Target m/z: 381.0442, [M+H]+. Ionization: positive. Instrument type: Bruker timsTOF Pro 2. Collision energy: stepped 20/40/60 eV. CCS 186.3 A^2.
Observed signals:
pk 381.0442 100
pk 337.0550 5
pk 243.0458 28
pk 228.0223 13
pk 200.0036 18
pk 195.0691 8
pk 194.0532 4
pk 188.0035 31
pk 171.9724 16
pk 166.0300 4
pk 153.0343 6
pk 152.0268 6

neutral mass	380.0364
precursor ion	C14H19Cl2N2O4S+
fragments	200.0036 C9H8Cl2N+; 188.0035 C8H8Cl2N+; 171.9724 C7H4Cl2N+
formula	C14H18Cl2N2O4S
rdbe	6
groups	carboxylic acid, tertiary amine, aniline nitrogen, benzene ring, piperazine, aryl chloride
smiles	C1CN(c2cc(Cl)ccc2Cl)CCN1CCS(=O)(=O)CC(=O)O
